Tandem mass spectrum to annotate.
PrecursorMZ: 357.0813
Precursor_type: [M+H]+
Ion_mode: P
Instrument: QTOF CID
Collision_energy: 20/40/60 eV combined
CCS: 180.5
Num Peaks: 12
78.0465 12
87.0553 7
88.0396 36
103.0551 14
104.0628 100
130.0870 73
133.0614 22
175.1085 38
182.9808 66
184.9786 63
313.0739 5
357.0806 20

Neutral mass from [M+H]+: 357.0813 - 1.0073 = 356.0740 Da.
Allowing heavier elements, C15H21BrN2O3 fits at +1.3 ppm (RDBE 6).
Proposed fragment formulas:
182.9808 C8H8Br+, loss of C7H14N2O3
175.1085 C7H15N2O3+, loss of C8H7Br
130.0870 C6H12NO2+, loss of C9H10BrNO
104.0628 C8H8+, loss of C7H14BrN2O3
88.0396 C3H6NO2+, loss of C12H16BrNO
The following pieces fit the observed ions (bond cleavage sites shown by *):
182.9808 *C(C)c1ccc(Br)cc1
175.1085 *NC(=O)CN(CC(=O)O)C(C)C
130.0870 *CN(CC(=O)O)C(C)C
104.0628 *c1ccc(C(*)C)cc1
The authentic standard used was 2-[({[1-(4-bromophenyl)ethyl]carbamoyl}methyl)(propan-2-yl)amino]acetic acid, C15H21BrN2O3, SMILES CC(NC(=O)CN(CC(=O)O)C(C)C)c1ccc(Br)cc1.
